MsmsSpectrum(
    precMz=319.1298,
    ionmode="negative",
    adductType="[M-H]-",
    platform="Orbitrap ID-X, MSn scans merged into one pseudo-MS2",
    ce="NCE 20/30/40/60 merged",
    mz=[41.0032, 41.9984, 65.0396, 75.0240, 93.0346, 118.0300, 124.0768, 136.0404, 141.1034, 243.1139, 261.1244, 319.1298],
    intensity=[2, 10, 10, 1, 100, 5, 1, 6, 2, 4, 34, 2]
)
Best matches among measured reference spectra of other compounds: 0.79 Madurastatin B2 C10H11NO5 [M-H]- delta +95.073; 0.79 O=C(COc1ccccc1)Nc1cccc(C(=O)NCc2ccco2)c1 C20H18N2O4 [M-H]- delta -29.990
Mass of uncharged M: 320.1372
Formula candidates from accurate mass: C16H20N2O5 (-0.5 ppm), C22H18F2 (-1.8 ppm), C7H22F2N8S2 (-1.9 ppm), C11H21ClN6O3 (+2.2 ppm); 23 CHNOPSFCl formulas within 5 ppm
MolecularFormula: C16H20N2O5
Interpreted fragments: 261.1244 C14H17N2O3-, 93.0346 C6H5O-, 65.0396 C5H5-
Hallmark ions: 41.9984 = cyanate
Give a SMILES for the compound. NC(=O)C1CCCC(NC(=O)c2ccc(OCC(=O)O)cc2)C1
